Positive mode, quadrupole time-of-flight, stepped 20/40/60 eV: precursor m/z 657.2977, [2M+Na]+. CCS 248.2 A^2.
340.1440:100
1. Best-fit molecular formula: C17H20FN3O2
2. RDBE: 9
